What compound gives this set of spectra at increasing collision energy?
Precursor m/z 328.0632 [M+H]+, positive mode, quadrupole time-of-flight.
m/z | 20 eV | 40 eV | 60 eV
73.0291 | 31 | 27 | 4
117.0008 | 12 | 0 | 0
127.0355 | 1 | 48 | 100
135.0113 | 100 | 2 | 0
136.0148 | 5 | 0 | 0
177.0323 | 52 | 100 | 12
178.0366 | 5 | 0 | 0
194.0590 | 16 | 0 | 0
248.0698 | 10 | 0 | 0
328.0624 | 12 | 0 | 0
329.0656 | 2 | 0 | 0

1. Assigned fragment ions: 194.0590 C8H8F4N+; 177.0323 C8H5F4+; 135.0113 C4H7O3S+; 117.0008 C4H5O2S+
2. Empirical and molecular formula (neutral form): C12H13F4NO3S
3. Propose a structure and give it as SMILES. CS(=O)(=O)CCC(=O)NC(c1ccc(F)cc1)C(F)(F)F
